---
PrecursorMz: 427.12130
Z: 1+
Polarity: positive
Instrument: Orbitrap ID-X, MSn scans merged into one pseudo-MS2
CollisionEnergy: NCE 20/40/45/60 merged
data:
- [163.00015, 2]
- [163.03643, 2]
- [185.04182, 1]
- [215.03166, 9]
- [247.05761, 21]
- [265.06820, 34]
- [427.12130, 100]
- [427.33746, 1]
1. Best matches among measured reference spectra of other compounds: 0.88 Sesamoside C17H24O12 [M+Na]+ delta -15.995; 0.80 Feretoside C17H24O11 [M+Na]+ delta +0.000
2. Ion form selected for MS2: [M+Na]+
3. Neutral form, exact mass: 404.1319
4. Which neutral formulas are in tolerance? C17H24O11 (+0.5 ppm), C12H21FN10OS2 (-1.1 ppm), C12H27ClFN6O2PS (-1.4 ppm), C16H28ClF2O5P (-2.5 ppm), C20H14F2N8 (+2.8 ppm); 81 CHNOPSFCl formulas within 5 ppm
5. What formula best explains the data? C17H24O11
6. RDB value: 6
7. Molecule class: Prenol lipids / Terpene glycosides
8. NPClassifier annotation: Terpenoids > Monoterpenoids > Iridoids monoterpenoids
9. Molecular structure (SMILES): COC(=O)C1=COC(OC2OC(CO)C(O)C(O)C2O)C2C(C)CC(=O)C12O
10. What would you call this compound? Hastatoside
11. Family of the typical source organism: Verbenaceae
